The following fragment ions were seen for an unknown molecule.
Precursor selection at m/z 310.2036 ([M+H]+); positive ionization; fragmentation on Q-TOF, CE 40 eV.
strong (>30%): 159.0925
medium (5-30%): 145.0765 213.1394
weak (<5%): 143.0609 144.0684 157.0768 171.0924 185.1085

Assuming [M+H]+, subtracting the adduct gives 310.2036 - 1.0073 = 309.1963 Da for the neutral.
Only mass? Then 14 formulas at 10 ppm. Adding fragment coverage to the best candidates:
C15H24FN5O -0.5 ppm, 85%
C18H23N5 +3.2 ppm, 100%
C10H27N7O2S +5.3 ppm, 10%
C15H27N5S -7.7 ppm, 85%
Looks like C18H23N5 is the answer: fragments fit, +3.2 ppm, RDBE 10.
Breaking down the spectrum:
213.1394 C14H17N2+, loss of C4H7N3
159.0925 C10H11N2+, loss of C8H13N3
145.0765 C9H9N2+, loss of C9H15N3
143.0609 C9H7N2+, loss of C9H17N3
It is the C18H23N5 compound drawn as Cc1nc(C)n(CC2CCCN(c3ccc(C#N)cc3C)C2)n1.
